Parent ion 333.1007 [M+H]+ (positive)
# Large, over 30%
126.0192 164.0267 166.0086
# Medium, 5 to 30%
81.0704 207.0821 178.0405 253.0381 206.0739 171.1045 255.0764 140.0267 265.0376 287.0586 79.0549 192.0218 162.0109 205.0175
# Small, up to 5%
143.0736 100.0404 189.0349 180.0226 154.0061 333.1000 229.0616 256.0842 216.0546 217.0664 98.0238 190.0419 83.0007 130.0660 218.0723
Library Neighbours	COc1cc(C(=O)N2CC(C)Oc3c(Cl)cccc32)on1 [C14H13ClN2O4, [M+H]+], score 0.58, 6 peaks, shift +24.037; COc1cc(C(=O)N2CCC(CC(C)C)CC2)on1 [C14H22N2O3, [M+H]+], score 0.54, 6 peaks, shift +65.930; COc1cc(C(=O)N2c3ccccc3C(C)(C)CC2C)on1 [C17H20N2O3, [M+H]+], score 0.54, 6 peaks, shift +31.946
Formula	C17H17ClN2O3
Smiles	COc1cc(C(=O)N2CC3(CCCC3)c3cccc(Cl)c32)on1
Name	7'-chloro-1'-(3-methoxy-1,2-oxazole-5-carbonyl)-1',2'-dihydrospiro[cyclopentane-1,3'-indole]
Instrument	Bruker timsTOF Pro 2
Collision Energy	40 eV
Ccs	172.2
